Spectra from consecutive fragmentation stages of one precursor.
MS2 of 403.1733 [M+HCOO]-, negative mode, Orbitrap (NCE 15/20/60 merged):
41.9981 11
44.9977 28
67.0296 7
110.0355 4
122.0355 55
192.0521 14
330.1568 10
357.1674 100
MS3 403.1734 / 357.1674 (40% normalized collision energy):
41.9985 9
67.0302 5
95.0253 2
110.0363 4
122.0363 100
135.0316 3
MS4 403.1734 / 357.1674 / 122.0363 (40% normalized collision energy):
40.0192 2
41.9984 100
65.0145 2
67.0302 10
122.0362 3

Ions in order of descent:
C18H23N6O5-, minus CH2O2 gives C17H21N6O3-
Elemental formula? C17H22N6O3
Proposed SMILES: O=C(Cn1ncn2nccc2c1=O)NC1CC(=O)N(C2CCCCC2)C1
